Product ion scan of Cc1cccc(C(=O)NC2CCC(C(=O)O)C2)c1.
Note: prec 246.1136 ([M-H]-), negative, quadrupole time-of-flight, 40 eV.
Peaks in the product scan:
Product m/z	Relative	ion
246.112	0.486	C14H16NO3-
202.124	0.266	C13H16NO-
134.061	0.442	C8H8NO-
111.045	0.257	C6H7O2-
110.061	0.026	C6H8NO-
91.055	1.000	C7H7-
82.064	0.040
80.050	0.044	C5H6N-
Collision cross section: 162.7
